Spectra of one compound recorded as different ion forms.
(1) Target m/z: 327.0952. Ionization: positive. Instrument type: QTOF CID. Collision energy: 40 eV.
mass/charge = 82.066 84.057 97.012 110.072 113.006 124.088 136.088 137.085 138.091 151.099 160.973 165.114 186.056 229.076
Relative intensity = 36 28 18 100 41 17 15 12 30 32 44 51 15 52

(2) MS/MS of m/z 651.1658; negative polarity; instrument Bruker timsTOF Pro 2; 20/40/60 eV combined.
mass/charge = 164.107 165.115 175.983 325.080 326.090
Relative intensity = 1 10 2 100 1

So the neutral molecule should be 326.0879 from 327.0952 as [M+H]+, 326.0865 from 651.1658 as [2M-H]-.
FORMULA	C13H18N4O2S2
FRAGMENTS	from the [M+H]+ precursor, 229.076 C8H13N4O2S+; 165.114 C8H13N4+; 160.973 C5H5O2S2+; 110.072 C5H8N3+; 82.066 C5H8N+
SMILES	Cc1nc(C2CCN(S(=O)(=O)c3ccc(C)s3)CC2)n[nH]1
NAME	4-(5-methyl-1H-1,2,4-triazol-3-yl)-1-[(5-methylthiophen-2-yl)sulfonyl]piperidine
